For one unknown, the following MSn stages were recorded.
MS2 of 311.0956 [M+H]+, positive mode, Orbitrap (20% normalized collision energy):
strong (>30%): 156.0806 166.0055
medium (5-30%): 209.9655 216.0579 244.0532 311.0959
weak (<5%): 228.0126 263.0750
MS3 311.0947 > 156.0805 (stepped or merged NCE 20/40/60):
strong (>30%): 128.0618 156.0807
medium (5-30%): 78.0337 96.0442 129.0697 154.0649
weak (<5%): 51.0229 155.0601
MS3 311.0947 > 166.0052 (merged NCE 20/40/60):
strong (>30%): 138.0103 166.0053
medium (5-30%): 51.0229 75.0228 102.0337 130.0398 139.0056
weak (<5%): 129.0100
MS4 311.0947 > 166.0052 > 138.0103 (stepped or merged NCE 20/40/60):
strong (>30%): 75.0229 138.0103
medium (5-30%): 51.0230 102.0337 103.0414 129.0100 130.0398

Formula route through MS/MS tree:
C18H16ClN2O+ -(C7H6ClNO)-> C11H10N+
C18H16ClN2O+ -(C10H11N)-> C8H5ClNO+ -(CO)-> C7H5ClN+
Q: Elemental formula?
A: C18H15ClN2O
Q: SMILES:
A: c1(Cl)ccccc1NC(=O)C(c1ccccc1)n1cccc1
